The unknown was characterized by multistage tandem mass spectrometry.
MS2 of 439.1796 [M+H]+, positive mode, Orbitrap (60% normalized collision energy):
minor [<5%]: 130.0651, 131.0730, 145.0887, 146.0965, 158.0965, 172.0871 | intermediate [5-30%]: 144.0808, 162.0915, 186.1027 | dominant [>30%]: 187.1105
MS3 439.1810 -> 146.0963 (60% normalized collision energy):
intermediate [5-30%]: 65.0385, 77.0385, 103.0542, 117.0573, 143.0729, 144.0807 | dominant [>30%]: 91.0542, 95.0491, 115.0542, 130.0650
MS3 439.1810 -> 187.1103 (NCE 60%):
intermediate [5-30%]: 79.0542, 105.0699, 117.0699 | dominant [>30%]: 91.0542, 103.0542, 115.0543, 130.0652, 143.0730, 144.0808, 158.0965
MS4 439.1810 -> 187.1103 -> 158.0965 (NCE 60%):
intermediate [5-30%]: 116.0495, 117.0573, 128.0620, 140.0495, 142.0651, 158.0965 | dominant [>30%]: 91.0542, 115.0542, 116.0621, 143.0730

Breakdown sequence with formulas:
C23H27N4O3S+ -(C13H15N3O3S)-> C10H12N+
C23H27N4O3S+ -(C12H14NO3S)-> C11H13N3+ -(HN2)-> C11H12N+
Which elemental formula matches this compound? C23H26N4O3S. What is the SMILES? CC(=O)N1CCc2ccc(S(=O)(=O)Nc3cc(-c4cc(C)cc(C)c4)[nH]n3)cc2CC1.
